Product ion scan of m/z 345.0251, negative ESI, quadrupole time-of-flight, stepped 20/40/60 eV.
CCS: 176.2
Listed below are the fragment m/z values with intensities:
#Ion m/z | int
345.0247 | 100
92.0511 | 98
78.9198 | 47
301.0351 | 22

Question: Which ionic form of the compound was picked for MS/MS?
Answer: [M-H]-
Question: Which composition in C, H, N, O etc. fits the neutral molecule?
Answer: C16H15BrN2O2
Question: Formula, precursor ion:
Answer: C16H14BrN2O2-
Question: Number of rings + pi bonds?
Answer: 10
Question: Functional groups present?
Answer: carboxylic acid, tertiary amine, benzene ring, pyridine, aryl bromide
Question: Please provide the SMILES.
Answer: O=C(O)c1cccnc1CN1CCc2cc(Br)ccc2C1
Question: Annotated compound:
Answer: 2-[(6-bromo-1,2,3,4-tetrahydroisoquinolin-2-yl)methyl]pyridine-3-carboxylic acid
